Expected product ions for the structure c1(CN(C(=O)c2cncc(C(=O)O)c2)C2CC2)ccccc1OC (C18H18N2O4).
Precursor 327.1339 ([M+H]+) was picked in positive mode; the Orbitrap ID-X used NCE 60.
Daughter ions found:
- strong, above 30% of base peak: 91.054 [C7H7+], 140.034, 165.066 [C8H9N2O2+]
- medium, 5-30%: 93.069 [C7H9+], 109.064 [C7H9O+], 121.039 [C6H5N2O+], 121.064 [C8H9O+], 123.031 [C6H5NO2+], 147.055 [C8H7N2O+], 152.034 [C7H6NO3+], 191.045 [C9H7N2O3+]
